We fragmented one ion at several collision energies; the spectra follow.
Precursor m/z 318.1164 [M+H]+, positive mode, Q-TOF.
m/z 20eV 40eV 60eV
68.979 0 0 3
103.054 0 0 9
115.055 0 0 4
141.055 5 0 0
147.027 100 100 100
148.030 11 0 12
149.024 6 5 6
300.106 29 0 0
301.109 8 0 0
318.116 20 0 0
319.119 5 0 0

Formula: C17H19NO3S
Smiles: CN(Cc1csc2ccccc12)C(=O)C1CCC(C(=O)O)C1
